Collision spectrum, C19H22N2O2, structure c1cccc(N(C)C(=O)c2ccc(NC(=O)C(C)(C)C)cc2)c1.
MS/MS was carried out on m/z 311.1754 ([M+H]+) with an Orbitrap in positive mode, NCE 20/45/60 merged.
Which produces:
(57.070 519)
(106.065 117)
(120.044 116)
(121.028 295)
(134.060 158)
(168.138 33)
(204.102 489)
(311.175 999)
